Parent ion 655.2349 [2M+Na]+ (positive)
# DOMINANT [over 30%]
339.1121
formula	C17H17FN2O3
fragments	339.1121 C17H17FN2NaO3+
rdbe	10
instrument	Bruker timsTOF Pro 2
collision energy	stepped 20/40/60 eV
ccs	243.0
